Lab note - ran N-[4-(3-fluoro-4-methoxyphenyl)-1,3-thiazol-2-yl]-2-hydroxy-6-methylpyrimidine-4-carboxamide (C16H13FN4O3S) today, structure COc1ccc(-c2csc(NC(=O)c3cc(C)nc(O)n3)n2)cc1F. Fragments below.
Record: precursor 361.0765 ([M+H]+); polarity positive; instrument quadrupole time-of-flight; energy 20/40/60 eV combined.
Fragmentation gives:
Large (above 30% of base peak): 251.030 [C11H8FN2O2S+]	361.077 [C16H14FN4O3S+] | Medium (5-30%): 109.041	111.056	168.005	208.011	225.050 [C10H10FN2OS+]	236.006	318.071	344.052 [C16H11FN3O3S+] | Small (below 5%): 137.035	139.056	140.010	152.010	182.026	183.028	193.000	210.026 [C9H7FN2OS+]	290.077
